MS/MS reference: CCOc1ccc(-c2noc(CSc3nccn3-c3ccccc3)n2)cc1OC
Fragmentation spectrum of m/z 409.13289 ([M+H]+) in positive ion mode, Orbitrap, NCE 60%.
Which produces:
71.99015, 95
103.05416, 53
117.05728, 42
130.06510, 999
156.06810, 138
175.03253, 181
189.04808, 476
217.04315, 97
